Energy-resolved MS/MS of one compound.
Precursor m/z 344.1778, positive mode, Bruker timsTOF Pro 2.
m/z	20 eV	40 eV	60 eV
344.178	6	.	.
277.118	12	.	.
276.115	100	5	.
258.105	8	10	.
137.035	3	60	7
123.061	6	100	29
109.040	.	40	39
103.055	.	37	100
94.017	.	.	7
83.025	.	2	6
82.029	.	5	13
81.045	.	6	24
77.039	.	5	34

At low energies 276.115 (C14H15FN3O2+) dominates the spectrum; 103.055 (C8H7+) does so at high energies.
In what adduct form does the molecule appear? [M+H]+. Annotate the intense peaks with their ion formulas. 276.115 C14H15FN3O2+, 258.105 C14H13FN3O+, 137.035 C6H5N2O2+, 123.061 C8H8F+, 103.055 C8H7+. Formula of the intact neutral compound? C19H22FN3O2. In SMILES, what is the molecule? COc1ccc(C(=O)N(CCc2cccc(F)c2)C2CCCC2)nn1.
